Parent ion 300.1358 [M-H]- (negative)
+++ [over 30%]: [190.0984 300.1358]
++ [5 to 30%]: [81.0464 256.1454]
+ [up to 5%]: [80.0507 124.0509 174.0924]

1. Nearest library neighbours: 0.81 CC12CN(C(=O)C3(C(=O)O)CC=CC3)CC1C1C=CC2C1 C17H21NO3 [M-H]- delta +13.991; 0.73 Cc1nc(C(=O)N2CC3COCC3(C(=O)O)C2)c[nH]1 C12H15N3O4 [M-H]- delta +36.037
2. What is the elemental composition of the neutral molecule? C16H19N3O3
3. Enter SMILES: Cn1ncc(C(=O)O)c1C(=O)N1CC2C3C=CC(C3)C2(C)C1
4. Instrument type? Bruker timsTOF Pro 2
5. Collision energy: 20/40/60 eV combined
6. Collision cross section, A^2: 173.4
